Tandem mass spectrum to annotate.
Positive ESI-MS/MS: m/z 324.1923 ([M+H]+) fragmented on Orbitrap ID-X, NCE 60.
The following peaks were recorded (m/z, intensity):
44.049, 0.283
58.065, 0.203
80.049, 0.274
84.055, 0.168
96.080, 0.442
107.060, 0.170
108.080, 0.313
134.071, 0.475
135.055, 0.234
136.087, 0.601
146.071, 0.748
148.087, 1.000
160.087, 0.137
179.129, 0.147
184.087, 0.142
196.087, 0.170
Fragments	148.087 C8H10N3+; 146.071 C8H8N3+; 136.087 C7H10N3+; 134.071 C7H8N3+; 108.080 C7H10N+; 96.080 C6H10N+; 80.049 C5H6N+; 44.049 C2H6N+
Formula	C17H21N7
Smiles	n1c(C2CN(C)CC23CN(c2ccc(C#N)c(C)n2)C3)n[nH]c1C
